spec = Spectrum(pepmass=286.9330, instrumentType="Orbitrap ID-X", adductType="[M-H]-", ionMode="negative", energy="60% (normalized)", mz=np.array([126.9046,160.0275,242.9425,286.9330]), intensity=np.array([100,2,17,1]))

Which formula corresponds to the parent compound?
C8H5IN2O2
Which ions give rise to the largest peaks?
242.9425 C7H4IN2-, 126.9046 I-
Output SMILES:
O=C(O)c1cnc2c(I)c[nH]c2c1
